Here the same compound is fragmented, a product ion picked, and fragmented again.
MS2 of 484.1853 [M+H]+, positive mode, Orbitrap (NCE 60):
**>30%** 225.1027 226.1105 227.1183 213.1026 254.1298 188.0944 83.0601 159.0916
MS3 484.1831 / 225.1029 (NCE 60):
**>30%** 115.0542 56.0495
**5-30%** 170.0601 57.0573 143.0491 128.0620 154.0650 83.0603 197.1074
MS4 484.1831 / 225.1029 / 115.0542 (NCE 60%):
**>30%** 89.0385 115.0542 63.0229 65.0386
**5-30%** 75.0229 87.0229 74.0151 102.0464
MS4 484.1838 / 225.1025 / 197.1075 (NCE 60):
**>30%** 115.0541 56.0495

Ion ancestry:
C26H25F3N3O3+, minus C12H12F3NO2 gives C14H13N2O+, minus CO gives C13H13N2+
Q: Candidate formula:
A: C26H24F3N3O3
Q: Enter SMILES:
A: COc1cc(C=C2CCC3COCC(c4cc(F)c(F)c(F)c4)N3C2=O)ccc1-n1cnc(C)c1
Q: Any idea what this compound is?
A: gamma-Secretase Modulators
